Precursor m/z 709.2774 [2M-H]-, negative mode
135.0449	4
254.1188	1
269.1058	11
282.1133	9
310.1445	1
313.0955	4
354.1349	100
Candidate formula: C20H21NO5
State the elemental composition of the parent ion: C40H41N2O10-
Top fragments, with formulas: 354.1349 C20H20NO5-, 282.1133 C17H16NO3-, 135.0449 C8H7O2-
Rings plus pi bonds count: 11
Structure, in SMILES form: O=C(CCc1ccc2c(c1)OCCCO2)NCc1cccc(C(=O)O)c1
Instrument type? Bruker timsTOF Pro 2
Collision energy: 20/40/60 eV combined
CCS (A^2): 246.6
